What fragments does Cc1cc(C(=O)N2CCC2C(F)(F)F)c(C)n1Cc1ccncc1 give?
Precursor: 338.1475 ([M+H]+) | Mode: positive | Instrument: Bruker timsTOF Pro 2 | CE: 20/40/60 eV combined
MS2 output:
BEGIN PEAKS
74.0041; 16
89.0200; 4
92.0500; 6
93.0574; 4
109.0263; 9
121.0524; 2
124.0009; 8
152.0325; 16
185.1083; 2
213.1032; 57
244.0830; 3
338.1492; 100
END PEAKS
Collision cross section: 177.0
